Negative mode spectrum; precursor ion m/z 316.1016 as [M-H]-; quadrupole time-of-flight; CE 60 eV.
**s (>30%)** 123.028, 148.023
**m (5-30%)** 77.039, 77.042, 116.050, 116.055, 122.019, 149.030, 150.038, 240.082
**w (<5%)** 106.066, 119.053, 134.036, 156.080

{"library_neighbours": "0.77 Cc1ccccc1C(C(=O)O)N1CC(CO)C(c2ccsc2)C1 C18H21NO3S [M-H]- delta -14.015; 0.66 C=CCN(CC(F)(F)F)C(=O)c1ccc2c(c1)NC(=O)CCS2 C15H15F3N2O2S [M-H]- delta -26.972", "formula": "C17H19NO3S", "precursor_ion": "C17H18NO3S-", "fragments": "150.038 C8H8NS-, 149.030 C8H7NS-, 148.023 C8H6NS-, 123.028 C7H7S-, 122.019 C7H6S-", "rdbe": "9", "groups": "carboxylic acid; alcohol; tertiary amine; benzene ring; pyrrolidine; thiophene", "smiles": "O=C(O)c1cccc(CN2CC(CO)C(c3ccsc3)C2)c1"}
